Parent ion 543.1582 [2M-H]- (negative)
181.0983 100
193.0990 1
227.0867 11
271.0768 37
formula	C11H16N2O4S
name	3-(1-methyl-5-oxopyrrolidine-3-amido)thiolane-3-carboxylic acid
smiles	C1C(=O)N(C)CC1C(=O)NC1(C(=O)O)CCSC1
instrument	Bruker timsTOF Pro 2
collision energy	40 eV
ccs	229.0
